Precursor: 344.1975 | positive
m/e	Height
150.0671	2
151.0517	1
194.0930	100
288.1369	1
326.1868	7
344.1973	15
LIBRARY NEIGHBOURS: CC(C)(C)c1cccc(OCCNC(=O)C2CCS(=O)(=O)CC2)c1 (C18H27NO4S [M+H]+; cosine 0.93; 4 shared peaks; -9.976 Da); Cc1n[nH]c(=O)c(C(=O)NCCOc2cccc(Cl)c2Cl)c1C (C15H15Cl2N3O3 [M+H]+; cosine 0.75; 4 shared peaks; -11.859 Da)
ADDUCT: [M+H]+
FORMULA: C19H25N3O3
FRAGMENTS: 326.1868 C19H24N3O2+; 194.0930 C9H12N3O2+
NEUTRAL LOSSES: H2O (water) to 326.1868
SMILES: Cc1n[nH]c(=O)c(C(=O)NCCOc2cccc(C(C)(C)C)c2)c1C
INSTRUMENT: Bruker timsTOF Pro 2
COLLISION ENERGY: 20 eV
CCS: 189.8
